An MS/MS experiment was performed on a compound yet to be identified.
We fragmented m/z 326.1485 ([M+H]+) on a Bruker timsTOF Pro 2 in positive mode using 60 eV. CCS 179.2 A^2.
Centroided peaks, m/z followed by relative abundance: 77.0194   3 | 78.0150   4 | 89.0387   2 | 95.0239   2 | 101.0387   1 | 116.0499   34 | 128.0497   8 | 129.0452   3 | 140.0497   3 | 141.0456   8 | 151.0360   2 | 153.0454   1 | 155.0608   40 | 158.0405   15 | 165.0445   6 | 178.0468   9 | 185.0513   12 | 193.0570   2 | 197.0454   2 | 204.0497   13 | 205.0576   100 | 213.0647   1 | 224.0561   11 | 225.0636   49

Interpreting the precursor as [M+H]+ gives M = 326.1485 - 1.0073, i.e. 325.1412 Da.
Q: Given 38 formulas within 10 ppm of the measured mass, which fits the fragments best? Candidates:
C12H20N7O2P -1.2 ppm, 91%
C16H18F3N3O +3.2 ppm, 94%
C14H15N9O +3.9 ppm, 90%
C19H17F2N3 +6.7 ppm, 80%
Anyone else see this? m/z 193.0570 fits C10H7F2N2+ from C16H18F3N3O but nothing from C12H20N7O2P.
Highest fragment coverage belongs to C16H18F3N3O, which deviates by +3.2 ppm and has RDBE 8.
How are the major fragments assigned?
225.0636 C11H8F3N2+, loss of C5H11NO
205.0576 C11H7F2N2+, loss of C5H12FNO
204.0497 C11H6F2N2+, loss of C5H13FNO
158.0405 C10H5FN+, loss of C6H14F2N2O
155.0608 C10H7N2+, loss of C6H12F3NO
For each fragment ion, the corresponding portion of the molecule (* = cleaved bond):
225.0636 *CNc1cc(C(F)(F)F)nc2ccccc12
155.0608 *CNc1cc(*)nc2ccccc12
Result: N-tert-butyl-2-{[2-(trifluoromethyl)quinolin-4-yl]amino}acetamide | C16H18F3N3O | FC(F)(F)c1cc(NCC(=O)NC(C)(C)C)c2ccccc2n1
